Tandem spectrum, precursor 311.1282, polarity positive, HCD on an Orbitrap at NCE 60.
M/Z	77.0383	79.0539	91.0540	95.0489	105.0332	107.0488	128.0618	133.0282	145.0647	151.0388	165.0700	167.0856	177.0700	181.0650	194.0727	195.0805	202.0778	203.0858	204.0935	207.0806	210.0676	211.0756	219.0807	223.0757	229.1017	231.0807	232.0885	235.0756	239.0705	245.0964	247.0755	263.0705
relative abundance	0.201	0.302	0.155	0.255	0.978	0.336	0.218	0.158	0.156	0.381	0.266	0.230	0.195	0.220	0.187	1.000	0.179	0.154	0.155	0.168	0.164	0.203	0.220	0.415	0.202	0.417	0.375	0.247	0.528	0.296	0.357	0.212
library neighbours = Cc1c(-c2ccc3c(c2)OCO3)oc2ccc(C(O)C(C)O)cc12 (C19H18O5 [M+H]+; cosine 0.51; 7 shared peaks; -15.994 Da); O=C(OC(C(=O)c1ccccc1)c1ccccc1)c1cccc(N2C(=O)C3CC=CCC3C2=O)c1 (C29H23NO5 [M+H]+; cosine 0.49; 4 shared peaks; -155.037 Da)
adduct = [M+H]+
neutral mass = 310.1205
candidate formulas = C10H20FN4O4P (+1.0 ppm), C19H18O4 (+1.3 ppm), C13H24Cl2N2O2 (-1.8 ppm), C16H19FO5 (-2.3 ppm); 19 CHNOPSFCl formulas within 5 ppm
formula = C19H18O4
fragments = 247.0755 C17H11O2+; 239.0705 C15H11O3+; 232.0885 C17H12O+; 231.0807 C17H11O+; 223.0757 C15H11O2+; 195.0805 C14H11O+; 151.0388 C8H7O3+; 105.0332 C7H5O+
smiles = CC1Cc2ccc3c(c2C(O)C1)C(=O)c1cccc(O)c1C3O
name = 1,7,8-trihydroxy-3-methyl-2,3,4,7-tetrahydro-1H-benzo[a]anthracen-12-one
